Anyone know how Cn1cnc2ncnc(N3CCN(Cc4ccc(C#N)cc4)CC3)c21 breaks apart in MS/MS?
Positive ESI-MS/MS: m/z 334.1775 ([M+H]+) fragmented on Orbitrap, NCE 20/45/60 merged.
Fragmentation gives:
m/z	norm. int.
334.1768	100
176.0928	56
116.0491	16
149.0818	11
162.0770	9
135.0662	8
190.1084	7
150.0771	6
202.1085	5
44.0493	5
163.0849	3
133.0505	3
108.0552	3
174.0772	2
